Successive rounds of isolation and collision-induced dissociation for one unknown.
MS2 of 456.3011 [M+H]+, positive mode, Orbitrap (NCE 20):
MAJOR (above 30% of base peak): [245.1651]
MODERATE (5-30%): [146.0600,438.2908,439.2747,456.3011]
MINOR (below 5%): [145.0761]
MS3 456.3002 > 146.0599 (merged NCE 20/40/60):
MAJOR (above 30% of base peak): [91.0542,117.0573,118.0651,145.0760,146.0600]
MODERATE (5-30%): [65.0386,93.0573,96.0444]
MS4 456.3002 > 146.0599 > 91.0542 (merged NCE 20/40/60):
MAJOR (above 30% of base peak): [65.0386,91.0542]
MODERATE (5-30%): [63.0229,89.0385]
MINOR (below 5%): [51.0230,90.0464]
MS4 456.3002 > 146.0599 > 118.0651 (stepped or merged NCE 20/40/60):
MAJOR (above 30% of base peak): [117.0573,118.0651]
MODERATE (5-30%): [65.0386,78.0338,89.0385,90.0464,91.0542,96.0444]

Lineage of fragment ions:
C30H38N3O+ -(C21H30N2)-> C9H8NO+ -(C2HNO)-> C7H7+
C30H38N3O+ -(C21H30N2)-> C9H8NO+ -(CO)-> C8H8N+
{"formula": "C30H37N3O", "name": "(1R,2R)-2-PCCA", "smiles": "CCCc1ccc(-c2ccc(N(CC(N)C(C)CC)C(=O)C3CC3c3ccccn3)cc2)cc1"}
